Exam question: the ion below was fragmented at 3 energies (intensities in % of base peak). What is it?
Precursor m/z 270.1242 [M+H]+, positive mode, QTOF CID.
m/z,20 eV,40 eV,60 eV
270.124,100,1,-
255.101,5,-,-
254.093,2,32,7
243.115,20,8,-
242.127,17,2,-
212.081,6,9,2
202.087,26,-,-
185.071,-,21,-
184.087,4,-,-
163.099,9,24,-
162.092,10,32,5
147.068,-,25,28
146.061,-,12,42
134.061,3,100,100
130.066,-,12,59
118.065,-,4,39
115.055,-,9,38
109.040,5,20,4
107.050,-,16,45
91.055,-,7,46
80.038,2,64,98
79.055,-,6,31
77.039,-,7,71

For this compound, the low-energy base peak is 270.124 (C15H16N3O2+) and the high-energy base peak is 134.061 (C8H8NO+).
1. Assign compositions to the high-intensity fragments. 254.093 C14H12N3O2+, 163.099 C10H13NO+, 162.092 C10H12NO+, 147.068 C9H9NO+, 146.061 C9H8NO+, 134.061 C8H8NO+, 130.066 C9H8N+, 118.065 C8H8N+
2. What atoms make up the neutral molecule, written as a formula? C15H15N3O2
3. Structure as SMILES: Cc1ccc2c(c1)OC(C)CN2C(=O)c1ccnnc1
